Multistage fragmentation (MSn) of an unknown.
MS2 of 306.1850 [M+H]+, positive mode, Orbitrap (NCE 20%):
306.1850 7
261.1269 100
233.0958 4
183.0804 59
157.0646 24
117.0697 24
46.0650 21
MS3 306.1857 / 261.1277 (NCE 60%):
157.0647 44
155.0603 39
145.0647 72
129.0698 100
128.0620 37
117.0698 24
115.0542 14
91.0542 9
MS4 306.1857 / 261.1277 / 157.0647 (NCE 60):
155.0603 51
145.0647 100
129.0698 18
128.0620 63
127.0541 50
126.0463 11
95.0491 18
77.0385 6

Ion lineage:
C21H24NO+, minus C2H7N gives C19H17O+, minus C8H8 gives C11H9O+
{"formula": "C21H23NO", "class": "Benzenoids > Naphthalenes", "smiles": "CN(C)C(CCOc1cccc2ccccc12)c1ccccc1", "name": "Dapoxetine"}
